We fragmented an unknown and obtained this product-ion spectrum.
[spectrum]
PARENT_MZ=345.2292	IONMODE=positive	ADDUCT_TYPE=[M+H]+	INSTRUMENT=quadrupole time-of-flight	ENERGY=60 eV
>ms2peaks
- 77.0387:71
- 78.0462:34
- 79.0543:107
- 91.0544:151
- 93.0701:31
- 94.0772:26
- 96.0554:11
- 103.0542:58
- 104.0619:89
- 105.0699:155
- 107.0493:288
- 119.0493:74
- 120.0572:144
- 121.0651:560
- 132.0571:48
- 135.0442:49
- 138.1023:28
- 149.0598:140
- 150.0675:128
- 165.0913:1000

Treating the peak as [M+H]+ leaves a neutral of 345.2292 - 1.0073 = 344.2219 Da.
Mass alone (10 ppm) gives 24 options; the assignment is C19H28N4O2, error +2.0 ppm, RDBE 8.
The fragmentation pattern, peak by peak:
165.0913 C10H13O2+, loss of C9H16N4
149.0598 C9H9O2+, loss of C10H20N4
121.0651 C8H9O+, loss of C11H20N4O; methoxybenzyl
120.0572 C6H6N3+, loss of C13H23NO2
107.0493 C7H7O+, loss of C12H22N4O; hydroxybenzyl
105.0699 C8H9+, loss of C11H20N4O2
91.0544 C7H7+, loss of C12H22N4O2; benzyl/tropylium
Substructure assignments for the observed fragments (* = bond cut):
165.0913 *Cc1cc(OC)c(OC)cc1C
149.0598 *c1cc(OC)c(OC)cc1C
The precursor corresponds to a C19H28N4O2 species with structure COc1cc(C)c(CN(C)Cc2nnc3n2CCCCC3)cc1OC.
Be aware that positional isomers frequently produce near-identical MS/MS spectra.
